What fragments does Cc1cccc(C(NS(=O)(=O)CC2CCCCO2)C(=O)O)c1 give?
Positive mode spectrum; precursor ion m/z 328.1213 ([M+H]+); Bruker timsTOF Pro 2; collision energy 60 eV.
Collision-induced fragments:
dominant: 77.040 [C6H5+]	91.055 [C7H7+]	93.070 [C7H9+] | intermediate: 79.054 [C6H7+]	110.015	120.080 [C8H10N+]	121.066 | minor: 81.069 [C6H9+]	89.039 [C7H5+]
